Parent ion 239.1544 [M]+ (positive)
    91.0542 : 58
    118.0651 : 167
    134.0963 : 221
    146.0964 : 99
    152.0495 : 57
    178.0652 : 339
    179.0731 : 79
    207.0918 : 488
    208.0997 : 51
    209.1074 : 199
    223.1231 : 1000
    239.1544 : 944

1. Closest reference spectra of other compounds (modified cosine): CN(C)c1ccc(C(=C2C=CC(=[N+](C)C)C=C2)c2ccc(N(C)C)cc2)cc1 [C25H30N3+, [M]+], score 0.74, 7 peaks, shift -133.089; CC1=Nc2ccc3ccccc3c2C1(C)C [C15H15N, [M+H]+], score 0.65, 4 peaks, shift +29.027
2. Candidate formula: C16H19N2+
3. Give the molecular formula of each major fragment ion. 223.1231 C15H15N2+, 178.0652 C13H8N+, 134.0963 C9H12N+
4. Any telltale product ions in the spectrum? 91.0542 = benzyl/tropylium
5. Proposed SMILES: CN(C)c1ccc(C=Cc2cccc[n+]2C)cc1
6. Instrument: Orbitrap ID-X, MSn scans merged into one pseudo-MS2
7. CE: merged NCE 20/40/60
